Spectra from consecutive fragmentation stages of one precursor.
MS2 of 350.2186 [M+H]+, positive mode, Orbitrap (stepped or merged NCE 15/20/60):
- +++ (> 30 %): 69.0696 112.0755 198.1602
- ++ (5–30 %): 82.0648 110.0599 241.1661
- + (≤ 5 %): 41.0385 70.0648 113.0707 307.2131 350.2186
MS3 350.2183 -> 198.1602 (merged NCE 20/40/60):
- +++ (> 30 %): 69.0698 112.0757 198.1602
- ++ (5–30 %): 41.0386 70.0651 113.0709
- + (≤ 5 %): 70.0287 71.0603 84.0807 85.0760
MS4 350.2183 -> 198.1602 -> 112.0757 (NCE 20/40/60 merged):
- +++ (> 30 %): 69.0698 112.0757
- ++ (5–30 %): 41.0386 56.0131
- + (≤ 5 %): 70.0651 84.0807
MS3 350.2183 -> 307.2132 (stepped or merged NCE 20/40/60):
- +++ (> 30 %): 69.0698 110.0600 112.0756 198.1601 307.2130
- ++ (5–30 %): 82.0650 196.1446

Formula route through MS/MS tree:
C17H28N5O3+ -(C7H8N2O2)-> C10H20N3O+ -(C4H10N2)-> C6H10NO+
C17H28N5O3+ -(CHNO)-> C16H27N4O2+
1. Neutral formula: C17H27N5O3
2. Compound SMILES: CCc1ncc(CNC(=O)N2CCN(C(=O)N3CCCCC3)CC2)o1
3. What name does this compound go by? N-[(2-ethyl-1,3-oxazol-5-yl)methyl]-4-(piperidine-1-carbonyl)piperazine-1-carboxamide
